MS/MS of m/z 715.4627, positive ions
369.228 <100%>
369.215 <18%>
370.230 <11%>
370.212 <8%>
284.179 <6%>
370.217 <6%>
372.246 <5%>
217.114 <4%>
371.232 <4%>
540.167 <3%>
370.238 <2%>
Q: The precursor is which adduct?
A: [2M+Na]+
Q: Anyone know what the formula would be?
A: C19H30N4O2
Q: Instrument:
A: Bruker timsTOF Pro 2
Q: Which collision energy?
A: 60 eV
Q: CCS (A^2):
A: 259.3
